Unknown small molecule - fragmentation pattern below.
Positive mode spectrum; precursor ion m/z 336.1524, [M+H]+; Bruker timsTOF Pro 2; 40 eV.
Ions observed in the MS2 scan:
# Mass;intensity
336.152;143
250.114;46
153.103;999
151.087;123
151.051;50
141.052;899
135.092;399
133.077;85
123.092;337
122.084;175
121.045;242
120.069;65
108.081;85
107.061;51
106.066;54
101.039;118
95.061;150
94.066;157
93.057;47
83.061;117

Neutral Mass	335.1445
Formula	C17H19F2N3O2
Rdbe	9
Groups	amide; benzene ring; pyrazole; aryl fluoride
Smiles	Cn1nccc1C1OCCC1C(=O)NCCc1cc(F)cc(F)c1
Name	(2R,3R)-N-[2-(3,5-difluorophenyl)ethyl]-2-(1-methyl-1H-pyrazol-5-yl)oxolane-3-carboxamide
